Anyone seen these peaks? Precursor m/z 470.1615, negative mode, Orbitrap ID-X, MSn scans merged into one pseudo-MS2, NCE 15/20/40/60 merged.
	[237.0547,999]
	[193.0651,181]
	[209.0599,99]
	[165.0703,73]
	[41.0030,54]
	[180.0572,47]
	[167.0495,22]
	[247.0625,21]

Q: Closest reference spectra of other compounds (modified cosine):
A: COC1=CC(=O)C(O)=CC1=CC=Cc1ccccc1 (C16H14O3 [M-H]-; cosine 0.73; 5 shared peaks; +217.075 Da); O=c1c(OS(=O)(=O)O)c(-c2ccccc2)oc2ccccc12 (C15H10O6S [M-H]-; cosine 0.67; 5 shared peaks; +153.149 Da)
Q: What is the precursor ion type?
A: [M-H]-
Q: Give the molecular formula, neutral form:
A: C28H25NO6
Q: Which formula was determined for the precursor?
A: C28H24NO6-
Q: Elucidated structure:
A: COC(=O)C(Cc1ccccc1)NC(=O)C(C)Oc1ccc2c(-c3ccccc3)cc(=O)oc2c1
Q: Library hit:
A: EiM07-19709
